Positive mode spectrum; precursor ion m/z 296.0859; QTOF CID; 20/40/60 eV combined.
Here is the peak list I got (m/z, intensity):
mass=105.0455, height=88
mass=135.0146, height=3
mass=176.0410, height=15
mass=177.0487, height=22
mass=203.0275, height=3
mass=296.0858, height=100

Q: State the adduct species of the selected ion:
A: [M+H]+
Q: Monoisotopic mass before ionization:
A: 295.0779
Q: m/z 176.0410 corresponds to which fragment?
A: C9H8N2S+
Q: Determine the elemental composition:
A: C16H13N3OS
Q: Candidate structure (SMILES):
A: Cc1nc(-c2ccncc2)sc1C(=O)Nc1ccccc1
